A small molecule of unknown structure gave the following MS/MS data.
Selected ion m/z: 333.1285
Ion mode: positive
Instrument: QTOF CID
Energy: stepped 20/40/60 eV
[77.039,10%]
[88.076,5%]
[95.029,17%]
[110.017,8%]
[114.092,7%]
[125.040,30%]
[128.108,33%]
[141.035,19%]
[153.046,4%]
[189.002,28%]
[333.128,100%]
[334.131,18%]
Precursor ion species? [M+H]+. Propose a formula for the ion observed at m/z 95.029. C6H4F+. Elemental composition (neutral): C14H21FN2O4S. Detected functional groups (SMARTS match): methoxy, tertiary amine, sulfonamide, benzene ring, morpholine, aryl fluoride. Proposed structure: COc1ccc(S(=O)(=O)NCC(C)N2CCOCC2)cc1F.
